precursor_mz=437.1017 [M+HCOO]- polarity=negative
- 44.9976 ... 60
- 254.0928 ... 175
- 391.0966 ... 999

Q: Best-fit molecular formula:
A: C21H17ClN4O2
Q: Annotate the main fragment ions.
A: 391.0966 C21H16ClN4O2-
Q: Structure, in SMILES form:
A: O=C(c1cccc2[nH]ccc12)N1CCCC1c1nc(-c2cccc(Cl)c2)no1
Q: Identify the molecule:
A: 4-{2-[3-(3-CHLOROPHENYL)-1,2,4-OXADIAZOL-5-YL]PYRROLIDINE-1-CARBONYL}-1H-INDOLE
Q: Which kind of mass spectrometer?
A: Orbitrap ID-X
Q: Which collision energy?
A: NCE 20%
